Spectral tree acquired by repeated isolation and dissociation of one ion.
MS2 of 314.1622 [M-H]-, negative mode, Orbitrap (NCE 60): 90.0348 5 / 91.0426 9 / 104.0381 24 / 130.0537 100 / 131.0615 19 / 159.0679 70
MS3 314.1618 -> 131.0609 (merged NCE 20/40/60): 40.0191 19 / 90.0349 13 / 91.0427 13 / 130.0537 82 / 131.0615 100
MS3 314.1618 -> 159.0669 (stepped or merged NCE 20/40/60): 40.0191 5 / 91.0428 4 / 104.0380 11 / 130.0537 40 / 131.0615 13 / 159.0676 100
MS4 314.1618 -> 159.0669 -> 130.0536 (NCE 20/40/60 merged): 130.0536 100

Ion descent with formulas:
C16H20N5O2- -(C8H13N3O2)-> C8H7N2-
C16H20N5O2- -(C8H13NO2)-> C8H7N4- -(HN2)-> C8H6N2-
Q: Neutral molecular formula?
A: C16H21N5O2
Q: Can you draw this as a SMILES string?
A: COCCC1(CNC(=O)Nc2cccc(-n3ccnn3)c2)CC1
